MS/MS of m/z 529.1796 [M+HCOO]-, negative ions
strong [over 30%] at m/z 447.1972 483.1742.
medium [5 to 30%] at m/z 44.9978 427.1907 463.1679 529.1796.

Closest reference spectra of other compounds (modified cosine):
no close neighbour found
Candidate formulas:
C23H30ClF5O3 (+2.1 ppm), C12H29ClF3N10O3P (+2.4 ppm), C25H31ClF2O5 (-2.9 ppm), C24H31F3N2OS2 (-3.3 ppm), C21H35ClF2N2O2S2 (+3.6 ppm); 165 CHNOPSFCl formulas within 5 ppm
Formula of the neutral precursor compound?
C25H31ClF2O5
Fragmentation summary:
483.1742 C25H30ClF2O5-, 463.1679 C25H29ClFO5-, 447.1972 C25H29F2O5-, 44.9978 CHO2-
Q: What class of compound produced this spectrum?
Steroids and steroid derivatives / Pregnane steroids
Compound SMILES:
CCC(=O)OC1(C(=O)CCl)C(C)CC2C3CC(F)C4=CC(=O)C=CC4(C)C3(F)C(O)CC21C
Can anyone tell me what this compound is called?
Halobetasol propionate
MS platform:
Orbitrap ID-X, MSn scans merged into one pseudo-MS2
CE:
stepped or merged NCE 20/30/40/60
